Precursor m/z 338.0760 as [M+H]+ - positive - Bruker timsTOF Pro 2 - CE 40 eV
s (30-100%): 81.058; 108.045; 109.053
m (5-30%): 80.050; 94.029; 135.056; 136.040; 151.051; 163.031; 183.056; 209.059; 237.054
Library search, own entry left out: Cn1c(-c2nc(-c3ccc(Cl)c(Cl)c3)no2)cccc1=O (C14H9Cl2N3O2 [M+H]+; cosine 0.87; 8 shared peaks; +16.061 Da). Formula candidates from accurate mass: C15H10F3N3O3 (+3.8 ppm), C21H11N3S (+4.0 ppm), C18H9F2N3O2 (+7.2 ppm), C13H18F2NO3PS (-7.7 ppm), C12H11N5O7 (+8.5 ppm); 96 CHNOPSFCl formulas within 10 ppm. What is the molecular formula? C15H10F3N3O3. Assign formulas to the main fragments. 109.053 C6H7NO+, 108.045 C6H6NO+, 94.029 C5H4NO+, 81.058 C5H7N+. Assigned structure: Cn1c(-c2nc(-c3ccccc3OC(F)(F)F)no2)cccc1=O.
